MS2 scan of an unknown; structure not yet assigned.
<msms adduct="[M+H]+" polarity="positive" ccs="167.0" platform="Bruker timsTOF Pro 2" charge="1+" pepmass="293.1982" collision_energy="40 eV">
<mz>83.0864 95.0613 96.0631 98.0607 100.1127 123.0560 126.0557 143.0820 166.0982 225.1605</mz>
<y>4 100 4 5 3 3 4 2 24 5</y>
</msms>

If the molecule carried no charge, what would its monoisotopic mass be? 292.1899. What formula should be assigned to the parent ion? C15H25N4O2+. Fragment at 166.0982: C8H12N3O+. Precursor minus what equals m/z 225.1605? C3H4N2. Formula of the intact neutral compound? C15H24N4O2. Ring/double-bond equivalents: 6. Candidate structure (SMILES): CC(C(=O)N(C)CC(=O)N1CCCC1(C)C)n1cccn1.
